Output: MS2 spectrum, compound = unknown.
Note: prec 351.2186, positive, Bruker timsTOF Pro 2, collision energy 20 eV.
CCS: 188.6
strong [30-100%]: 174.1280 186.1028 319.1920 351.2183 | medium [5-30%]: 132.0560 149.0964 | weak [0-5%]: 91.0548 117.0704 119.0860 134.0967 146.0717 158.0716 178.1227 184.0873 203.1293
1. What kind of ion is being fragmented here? [M+H]+
2. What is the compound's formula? C21H26N4O
3. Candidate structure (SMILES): COC(c1ccccc1)C(C)NC1CCN(c2ccc(C#N)cn2)CC1
